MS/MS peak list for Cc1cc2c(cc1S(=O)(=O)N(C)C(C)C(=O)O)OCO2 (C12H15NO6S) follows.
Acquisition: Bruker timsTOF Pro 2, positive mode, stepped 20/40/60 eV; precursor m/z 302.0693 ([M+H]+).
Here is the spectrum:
{"m_z": [135.044,199.006,77.040,151.039,256.063,105.033,79.055], "abundance": [1.00,0.40,0.39,0.32,0.20,0.17,0.14]}
